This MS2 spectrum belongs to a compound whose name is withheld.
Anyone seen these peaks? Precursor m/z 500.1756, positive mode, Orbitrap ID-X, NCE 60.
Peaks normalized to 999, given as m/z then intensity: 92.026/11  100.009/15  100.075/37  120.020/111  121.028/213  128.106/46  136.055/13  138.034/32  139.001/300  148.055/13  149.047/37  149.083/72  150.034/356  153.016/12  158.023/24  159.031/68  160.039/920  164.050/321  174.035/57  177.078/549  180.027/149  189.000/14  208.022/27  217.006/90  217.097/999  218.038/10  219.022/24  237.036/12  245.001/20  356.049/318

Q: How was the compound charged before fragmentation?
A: [M+H]+
Q: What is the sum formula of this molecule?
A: C24H26FN5O4S
Q: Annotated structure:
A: c1cc(C(=O)NCCCN2CCOCC2)ccc1OCc1nnc(C(=O)Nc2ccccc2F)s1
Q: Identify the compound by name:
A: N-(2-FLUOROPHENYL)-5-[(4-{[3-(MORPHOLIN-4-YL)PROPYL]CARBAMOYL}PHENOXY)METHYL]-1,3,4-THIADIAZOLE-2-CARBOXAMIDE
